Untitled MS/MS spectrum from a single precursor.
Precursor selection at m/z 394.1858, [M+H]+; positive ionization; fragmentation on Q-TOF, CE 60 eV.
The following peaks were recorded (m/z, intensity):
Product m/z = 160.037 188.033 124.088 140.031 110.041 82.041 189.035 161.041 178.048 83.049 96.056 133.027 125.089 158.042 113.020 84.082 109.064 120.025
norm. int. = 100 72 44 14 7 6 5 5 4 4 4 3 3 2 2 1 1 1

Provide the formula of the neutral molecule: C19H22F3N5O
Report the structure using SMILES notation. Cc1nc(C(F)(F)F)ccc1C(=O)N1CCCCC1c1nnc2n1CCCC2
